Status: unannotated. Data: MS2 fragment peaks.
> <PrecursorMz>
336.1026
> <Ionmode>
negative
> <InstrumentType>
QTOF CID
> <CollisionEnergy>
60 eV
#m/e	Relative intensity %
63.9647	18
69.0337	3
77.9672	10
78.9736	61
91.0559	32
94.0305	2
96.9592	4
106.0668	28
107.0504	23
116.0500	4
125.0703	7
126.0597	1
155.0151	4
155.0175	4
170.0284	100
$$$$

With [M-H]- as the ion type, we get M = 336.1026 + 1.0073 = 337.1099.
For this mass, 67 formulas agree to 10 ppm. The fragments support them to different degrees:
C15H19N3O4S +0.7 ppm, 94%
C14H17FN5O2P -1.5 ppm, 93%
C12H20FN3O5S -2.7 ppm, 94%
C10H20ClN7O2S +3.3 ppm, 93%
C9H20N7O3PS +3.8 ppm, 93%
Parsimony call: C15H19N3O4S (+0.7 ppm, RDBE 8) beats C12H20FN3O5S, which covers the fragments equally but needs more heteroatom kinds.
Reading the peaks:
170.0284 C7H8NO2S-, loss of C8H10N2O2
155.0175 C7H7O2S-, loss of C8H11N3O2
125.0703 C6H9N2O-, loss of C9H9NO3S
96.9592 HO4S-, loss of C15H17N3
91.0559 C7H7-, loss of C8H11N3O4S
78.9736 HNO2S-, loss of C15H17N2O2
77.9672 NO2S-, loss of C15H18N2O2
Substructure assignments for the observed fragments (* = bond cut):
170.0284 *NS(=O)(=O)c1ccccc1C
155.0175 *S(=O)(=O)c1ccccc1C
91.0559 *c1ccccc1C
78.9736 *NS(*)(=O)=O
Matched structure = 2-methyl-N-{[(2S,3S)-2-(3-methyl-1,2,4-oxadiazol-5-yl)oxolan-3-yl]methyl}benzene-1-sulfonamide, C15H19N3O4S, o1nc(C)nc1C1OCCC1CNS(=O)(=O)c1ccccc1C
